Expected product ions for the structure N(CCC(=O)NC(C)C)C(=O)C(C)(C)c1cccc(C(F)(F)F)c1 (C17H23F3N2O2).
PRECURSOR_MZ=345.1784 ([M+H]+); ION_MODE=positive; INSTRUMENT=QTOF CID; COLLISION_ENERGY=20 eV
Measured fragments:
s [30-100%] | 286.1054
m [5-30%] | 345.1795; 244.0956; 187.0737; 114.0923
Collision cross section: 184.5
